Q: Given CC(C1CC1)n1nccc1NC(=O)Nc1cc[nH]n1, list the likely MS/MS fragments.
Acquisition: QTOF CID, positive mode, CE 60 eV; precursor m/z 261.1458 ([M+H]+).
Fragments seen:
82.0407:31[C3H4N3+] 84.0563:100[C3H6N3+] 110.0357:92[C4H4N3O+]
CCS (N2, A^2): 159.3
